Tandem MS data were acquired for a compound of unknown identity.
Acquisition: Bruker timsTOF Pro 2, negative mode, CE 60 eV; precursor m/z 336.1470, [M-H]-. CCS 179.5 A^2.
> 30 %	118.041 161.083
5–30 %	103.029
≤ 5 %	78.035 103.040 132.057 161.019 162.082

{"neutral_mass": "337.1539", "precursor_ion": "C18H18N5O2-", "fragments": "161.083 C8H9N4-; 118.041 C6H4N3-; 103.029 C6H3N2-", "formula": "C18H19N5O2", "rdbe": "12", "groups": "alcohol; nitrile; urea; benzene ring; pyridine", "smiles": "N#Cc1cccnc1NCCNC(=O)NC1c2ccccc2CC1O"}
